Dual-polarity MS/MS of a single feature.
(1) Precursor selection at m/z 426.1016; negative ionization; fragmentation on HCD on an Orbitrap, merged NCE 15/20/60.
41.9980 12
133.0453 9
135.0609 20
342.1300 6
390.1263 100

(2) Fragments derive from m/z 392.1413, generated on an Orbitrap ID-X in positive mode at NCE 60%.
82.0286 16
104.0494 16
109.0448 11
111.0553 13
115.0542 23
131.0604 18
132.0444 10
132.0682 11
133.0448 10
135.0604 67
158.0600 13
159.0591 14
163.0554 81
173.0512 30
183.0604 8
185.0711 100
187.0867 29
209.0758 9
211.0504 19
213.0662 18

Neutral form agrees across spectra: 391.1322 from 426.1016 as [M+Cl]-, 391.1340 from 392.1413 as [M+H]+.
- So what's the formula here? C22H18FN3O3
- Annotate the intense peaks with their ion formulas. from the [M+H]+ precursor, 187.0867 C11H11N2O+, 185.0711 C11H9N2O+, 163.0554 C10H8FO+, 135.0604 C9H8F+, 115.0542 C9H7+
- Enter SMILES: c1(F)ccc(C2CC2C(=O)Nc2ccc(Oc3cccc(C(N)=O)c3)nc2)cc1
